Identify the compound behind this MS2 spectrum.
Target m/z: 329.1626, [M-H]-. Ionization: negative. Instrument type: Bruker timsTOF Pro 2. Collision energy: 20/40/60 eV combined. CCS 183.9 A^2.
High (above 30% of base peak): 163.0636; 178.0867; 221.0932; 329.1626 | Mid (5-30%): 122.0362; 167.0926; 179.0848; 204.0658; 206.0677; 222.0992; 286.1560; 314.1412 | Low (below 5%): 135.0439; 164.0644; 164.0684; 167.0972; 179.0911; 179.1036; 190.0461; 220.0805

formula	C17H22N4O3
smiles	COc1cccc2c1OCC(NC(=O)NCCc1ccnn1C)C2
